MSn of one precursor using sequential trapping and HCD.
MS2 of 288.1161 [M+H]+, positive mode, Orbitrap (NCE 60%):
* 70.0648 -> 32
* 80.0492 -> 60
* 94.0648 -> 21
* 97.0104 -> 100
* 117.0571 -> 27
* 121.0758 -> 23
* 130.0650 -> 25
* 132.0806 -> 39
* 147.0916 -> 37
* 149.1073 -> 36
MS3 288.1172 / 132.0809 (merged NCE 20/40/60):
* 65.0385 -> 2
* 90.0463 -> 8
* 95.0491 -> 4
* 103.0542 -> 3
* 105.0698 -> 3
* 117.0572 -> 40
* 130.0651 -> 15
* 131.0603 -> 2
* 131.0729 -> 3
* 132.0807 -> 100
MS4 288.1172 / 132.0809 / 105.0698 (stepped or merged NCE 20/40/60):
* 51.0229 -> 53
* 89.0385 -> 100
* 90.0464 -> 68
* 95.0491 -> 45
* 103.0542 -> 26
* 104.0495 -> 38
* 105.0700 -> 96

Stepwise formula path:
C15H18N3OS+, minus C6H8N2OS gives C9H10N+, minus CHN gives C8H9+
formula: C15H17N3OS
smiles: c1sccc1CNC(=O)N1CCCC1c1cccnc1
